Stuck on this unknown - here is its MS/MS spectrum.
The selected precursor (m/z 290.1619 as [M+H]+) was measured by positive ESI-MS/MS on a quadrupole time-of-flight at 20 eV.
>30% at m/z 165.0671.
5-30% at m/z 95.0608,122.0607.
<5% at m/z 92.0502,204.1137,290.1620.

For [M+H]+ the neutral molecule weighs 290.1619 - 1.0073 = 289.1546.
At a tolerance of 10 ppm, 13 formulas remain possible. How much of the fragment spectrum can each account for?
C11H20FN5O3 -1.4 ppm, 100%
C14H19N5O2 +2.6 ppm, 100%
C12H24N3O3P -3.1 ppm, 98%
Coverage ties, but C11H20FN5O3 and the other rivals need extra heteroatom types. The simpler C14H19N5O2 is right (+2.6 ppm; RDBE 8).
Formulas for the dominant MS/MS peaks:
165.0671 C8H9N2O2+, loss of C6H11N3
122.0607 C7H8NO+, loss of C7H12N4O
95.0608 C5H7N2+, loss of C9H13N3O2
Observed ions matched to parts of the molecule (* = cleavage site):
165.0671 *C(=O)NCc1cccnc1OC
122.0607 *Cc1cccnc1OC
95.0608 *Cc1cnn(C)c1
The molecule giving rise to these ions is COc1ncccc1CNC(=O)N(C)Cc1cnn(C)c1 (C14H19N5O2).
